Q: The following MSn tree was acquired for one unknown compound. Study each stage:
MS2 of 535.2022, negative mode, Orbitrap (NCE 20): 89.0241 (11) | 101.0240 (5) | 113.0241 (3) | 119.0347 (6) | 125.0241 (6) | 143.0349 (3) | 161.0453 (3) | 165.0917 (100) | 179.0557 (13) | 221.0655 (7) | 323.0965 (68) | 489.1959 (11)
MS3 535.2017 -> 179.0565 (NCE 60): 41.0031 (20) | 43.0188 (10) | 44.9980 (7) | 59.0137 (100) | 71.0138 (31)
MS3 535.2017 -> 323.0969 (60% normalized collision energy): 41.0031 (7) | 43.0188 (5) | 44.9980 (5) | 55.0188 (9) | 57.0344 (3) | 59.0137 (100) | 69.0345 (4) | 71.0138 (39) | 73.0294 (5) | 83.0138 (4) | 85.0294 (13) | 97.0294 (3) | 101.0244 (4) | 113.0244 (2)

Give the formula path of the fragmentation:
C23H35O14- -(C17H24O8)-> C6H11O6-
C23H35O14- -(C11H16O4)-> C12H19O10-
Note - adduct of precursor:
[M+HCOO]-
State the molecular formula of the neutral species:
C22H34O12
Molecule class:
Organic oxygen compounds > Organooxygen compounds > Carbohydrates and carbohydrate conjugates
Any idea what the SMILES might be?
C1(O)C(COC2OC(CO)C(O)C(O)C2O)OC(OC(=O)C2=C(C)C=CCC2(C)C)C(O)C1O
What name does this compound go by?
jasminoside R
